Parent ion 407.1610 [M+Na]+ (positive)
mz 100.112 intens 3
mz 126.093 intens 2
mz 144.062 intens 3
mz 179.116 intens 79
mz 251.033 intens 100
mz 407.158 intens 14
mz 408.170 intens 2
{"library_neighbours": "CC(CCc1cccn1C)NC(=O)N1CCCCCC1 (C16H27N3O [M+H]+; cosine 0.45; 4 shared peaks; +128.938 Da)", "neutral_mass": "384.1710", "candidate_formulas": "C17H30ClFO6 (+0.7 ppm), C12H26F5N4O2P (+1.1 ppm), C19H21FN6O2 (+2.0 ppm), C18H26ClFN4O2 (-2.7 ppm); 86 CHNOPSFCl formulas within 10 ppm", "formula": "C19H21FN6O2", "groups": "tertiary amine; nitrile; urea; benzene ring; piperidine; morpholine; pyrazole", "smiles": "c1cc(NC(=O)N(C)C2CCN3CCOC2C3)nn1-c1cccc(F)c1C#N", "instrument": "Bruker timsTOF Pro 2", "collision_energy": "40 eV", "ccs": "195.0"}
